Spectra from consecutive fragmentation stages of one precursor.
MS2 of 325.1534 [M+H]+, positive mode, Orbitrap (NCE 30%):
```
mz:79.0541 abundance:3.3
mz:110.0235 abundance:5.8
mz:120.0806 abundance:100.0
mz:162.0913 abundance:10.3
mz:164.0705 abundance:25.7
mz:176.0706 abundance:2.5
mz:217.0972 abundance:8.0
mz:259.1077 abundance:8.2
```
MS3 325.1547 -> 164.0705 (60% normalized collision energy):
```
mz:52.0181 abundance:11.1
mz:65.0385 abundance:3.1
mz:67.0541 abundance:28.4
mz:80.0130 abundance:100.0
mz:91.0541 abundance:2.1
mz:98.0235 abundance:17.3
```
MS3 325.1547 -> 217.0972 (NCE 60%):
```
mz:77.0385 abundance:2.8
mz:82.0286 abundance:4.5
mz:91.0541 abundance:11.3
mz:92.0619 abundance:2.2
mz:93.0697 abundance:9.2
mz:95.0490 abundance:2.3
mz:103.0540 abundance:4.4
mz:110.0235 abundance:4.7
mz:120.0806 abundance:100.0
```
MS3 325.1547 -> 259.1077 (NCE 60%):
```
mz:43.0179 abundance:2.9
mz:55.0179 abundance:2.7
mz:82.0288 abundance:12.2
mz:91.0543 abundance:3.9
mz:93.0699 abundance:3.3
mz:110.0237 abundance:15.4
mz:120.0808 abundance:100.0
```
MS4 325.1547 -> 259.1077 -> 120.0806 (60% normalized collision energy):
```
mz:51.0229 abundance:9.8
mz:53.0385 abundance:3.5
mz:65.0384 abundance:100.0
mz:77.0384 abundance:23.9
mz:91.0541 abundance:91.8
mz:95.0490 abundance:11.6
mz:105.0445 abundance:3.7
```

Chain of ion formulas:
C19H21N2O3+ -(C10H11NO)-> C9H10NO2+
C19H21N2O3+ -(C7H8O)-> C12H13N2O2+
C19H21N2O3+ -(C5H6)-> C14H15N2O3+ -(C6H5NO3)-> C8H10N+
{"formula": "C19H20N2O3", "smiles": "CC(=O)N(CN1C(=O)C2C3C=CC(C3)C2C1=O)c1ccc(C)cc1"}
